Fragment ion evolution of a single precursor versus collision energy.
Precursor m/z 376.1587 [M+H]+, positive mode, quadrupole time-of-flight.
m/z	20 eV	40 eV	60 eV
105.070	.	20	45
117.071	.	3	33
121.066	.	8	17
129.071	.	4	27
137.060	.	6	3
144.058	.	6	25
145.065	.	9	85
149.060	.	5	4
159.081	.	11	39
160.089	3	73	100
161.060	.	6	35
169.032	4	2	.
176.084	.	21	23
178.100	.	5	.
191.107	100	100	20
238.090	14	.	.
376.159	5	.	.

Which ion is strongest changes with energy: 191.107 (C12H15O2+) at the low end, 160.089 (C11H12O+) at the high end.
1. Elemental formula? C20H25NO4S
2. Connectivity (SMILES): COc1ccc(C2CCCN2S(=O)(=O)c2ccc(C)cc2C)cc1OC
